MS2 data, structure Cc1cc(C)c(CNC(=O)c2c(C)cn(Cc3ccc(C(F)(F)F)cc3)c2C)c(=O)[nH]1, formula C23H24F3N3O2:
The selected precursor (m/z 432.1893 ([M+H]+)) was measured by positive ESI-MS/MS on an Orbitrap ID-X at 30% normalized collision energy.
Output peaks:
[119.0852 0.092], [124.0754 0.043] (C7H10NO+), [135.0801 0.035], [136.0754 0.710] (C8H10NO+), [179.0813 0.031] (C9H11N2O2+), [254.1152 0.024] (C14H15F3N+), [280.0947 1.000] (C15H13F3NO+)
